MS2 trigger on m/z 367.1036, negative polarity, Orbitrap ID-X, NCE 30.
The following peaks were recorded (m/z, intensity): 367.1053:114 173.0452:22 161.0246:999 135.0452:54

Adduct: [M-H]-
Formula: C17H20O9
Class: Alcohols and polyols
Np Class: Shikimates and Phenylpropanoids > Phenylpropanoids (C6-C3) > Cinnamic acids and derivatives
Smiles: COC(=O)C1(O)CC(O)C(O)C(OC(=O)C=Cc2ccc(O)c(O)c2)C1
Reported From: Sinoadina racemosa, Chimarrhis turbinata, Centaurea bracteata, Viburnum dilatatum and others
